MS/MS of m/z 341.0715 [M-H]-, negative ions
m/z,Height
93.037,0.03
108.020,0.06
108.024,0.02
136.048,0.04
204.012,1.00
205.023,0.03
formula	C16H14N4O3S
smiles	CCn1cc(NC(=O)c2cnc(-c3ccc4c(c3)OCO4)s2)cn1
instrument	Bruker timsTOF Pro 2
collision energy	40 eV
ccs	187.8
